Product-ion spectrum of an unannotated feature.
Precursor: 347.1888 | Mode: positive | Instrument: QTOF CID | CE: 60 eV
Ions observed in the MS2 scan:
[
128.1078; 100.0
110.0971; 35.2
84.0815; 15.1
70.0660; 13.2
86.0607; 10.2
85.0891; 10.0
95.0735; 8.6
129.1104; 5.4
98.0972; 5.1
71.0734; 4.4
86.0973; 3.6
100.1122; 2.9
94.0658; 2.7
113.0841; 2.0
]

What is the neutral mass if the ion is [M+H]+? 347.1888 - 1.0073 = 346.1815 Da.
10 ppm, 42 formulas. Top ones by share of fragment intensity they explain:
C15H24F2N4O3 -0.4 ppm, 98%
C20H27ClN2O +1.0 ppm, 98%
C18H23FN4O2 +2.9 ppm, 98%
C10H22N10O4 -3.0 ppm, 98%
C21H22N4O +6.2 ppm, 98%
Although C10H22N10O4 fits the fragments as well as C18H23FN4O2 does, the formula is C18H23FN4O2 (+2.9 ppm, RDBE 9).
Major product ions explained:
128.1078 C7H14NO+, loss of C11H10FN3O
110.0971 C7H12N+, loss of C11H12FN3O2
98.0972 C6H12N+, loss of C12H12FN3O2
86.0607 C4H8NO+, loss of C14H16FN3O
85.0891 C5H11N+, loss of C13H13FN3O2
84.0815 C5H10N+, loss of C13H14FN3O2
70.0660 C4H8N+, loss of C14H16FN3O2
Cleaved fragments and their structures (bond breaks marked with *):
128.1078 *CN1CC(C)OC(C)C1
Correct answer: Cc1cc(NC(=O)CN2CC(C)OC(C)C2)n(-c2ccc(F)cc2)n1 with formula C18H23FN4O2
